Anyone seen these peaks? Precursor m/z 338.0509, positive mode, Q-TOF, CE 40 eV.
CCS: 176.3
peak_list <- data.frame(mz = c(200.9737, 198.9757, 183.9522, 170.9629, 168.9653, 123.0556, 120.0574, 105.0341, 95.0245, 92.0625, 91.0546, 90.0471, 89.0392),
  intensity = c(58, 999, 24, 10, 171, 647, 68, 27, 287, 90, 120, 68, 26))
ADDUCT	[M+H]+
PRECURSOR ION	C14H17BrN3O2+
DIAGNOSTIC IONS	91.0546 = benzyl/tropylium
FORMULA	C14H16BrN3O2
RDBE	8
SMILES	CCn1ccc(C(=O)NCc2cc(Br)cc(OC)c2)n1
